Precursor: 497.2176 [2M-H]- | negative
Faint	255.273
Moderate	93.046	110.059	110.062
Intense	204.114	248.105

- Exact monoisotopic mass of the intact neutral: 249.1113
- Composition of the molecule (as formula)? C12H15N3O3
- Which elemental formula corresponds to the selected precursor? C24H29N6O6-
- Resolved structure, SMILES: CC1NC(=O)CCC1Nc1cccc(C(=O)O)n1
- MS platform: Bruker timsTOF Pro 2
- Collision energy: 40 eV
- Collision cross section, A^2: 279.0
